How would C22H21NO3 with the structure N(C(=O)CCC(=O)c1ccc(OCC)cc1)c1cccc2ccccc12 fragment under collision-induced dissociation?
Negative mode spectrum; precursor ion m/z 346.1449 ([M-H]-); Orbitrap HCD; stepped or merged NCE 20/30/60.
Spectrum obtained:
[142.0654, 100] C10H8N-, [346.1445, 60] C22H20NO3-, [174.0314, 31] C10H6O3-, [164.0709, 15] C9H10NO2-, [203.0708, 13] C12H11O3-, [145.0285, 10] C9H5O2-, [108.0209, 4], [120.0210, 4] C7H4O2-, [173.0235, 4] C10H5O3-, [41.9980, 3] CNO-, [146.0362, 3] C9H6O2-
